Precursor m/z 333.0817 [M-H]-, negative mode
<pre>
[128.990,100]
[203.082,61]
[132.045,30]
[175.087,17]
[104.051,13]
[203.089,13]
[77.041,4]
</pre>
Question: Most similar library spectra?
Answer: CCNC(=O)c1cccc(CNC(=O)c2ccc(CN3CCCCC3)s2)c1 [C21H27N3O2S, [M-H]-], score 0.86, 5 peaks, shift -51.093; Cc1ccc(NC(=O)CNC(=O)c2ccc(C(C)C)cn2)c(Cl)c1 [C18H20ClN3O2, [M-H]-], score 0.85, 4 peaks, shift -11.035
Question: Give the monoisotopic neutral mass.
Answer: 334.0884
Question: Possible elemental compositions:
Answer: C17H16ClFN2O2 (+1.6 ppm), C7H17ClF2N8OS (-3.8 ppm), C12H22ClF2O4P (-6.7 ppm); 89 CHNOPSFCl formulas within 10 ppm
Question: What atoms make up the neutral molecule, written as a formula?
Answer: C17H16ClFN2O2
Question: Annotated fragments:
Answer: 203.082 C11H11N2O2-; 132.045 C8H6NO-; 128.990 C6H3ClF-
Question: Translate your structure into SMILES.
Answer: CCNC(=O)c1cccc(CNC(=O)c2cc(Cl)ccc2F)c1
Question: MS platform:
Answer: Bruker timsTOF Pro 2
Question: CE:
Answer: 40 eV
Question: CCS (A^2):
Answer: 179.0
